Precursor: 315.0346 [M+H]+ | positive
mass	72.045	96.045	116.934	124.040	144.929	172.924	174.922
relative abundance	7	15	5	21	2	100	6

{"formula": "C12H15BrN2O3", "precursor_ion": "C12H16BrN2O3+", "fragments": "172.924 C5H2BrO2+, 124.040 C6H6NO2+, 116.934 C3H2Br+, 96.045 C5H6NO+, 72.045 C3H6NO+", "smiles": "CN(C)C(=O)C1CCN(C(=O)c2cc(Br)co2)C1", "instrument": "Bruker timsTOF Pro 2", "collision_energy": "40 eV"}
